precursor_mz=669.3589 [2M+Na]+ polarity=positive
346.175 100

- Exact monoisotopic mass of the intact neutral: 323.1845
- Top-ranked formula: C16H25N3O4
- Proposed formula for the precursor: C32H50N6NaO8+
- Which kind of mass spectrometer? Bruker timsTOF Pro 2
- Energy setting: 40 eV
- Collision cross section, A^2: 250.4
